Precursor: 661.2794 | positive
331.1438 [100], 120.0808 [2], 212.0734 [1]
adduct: [2M+H]+
neutral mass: 330.1368
formula: C21H18N2O2
fragments: 331.1438 C21H19N2O2+
groups: amide, benzene ring, pyridine
smiles: O=C(COc1ccc(-c2ccccc2)nc1)N1CCc2ccccc21
instrument: Bruker timsTOF Pro 2
collision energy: 40 eV
ccs: 243.5
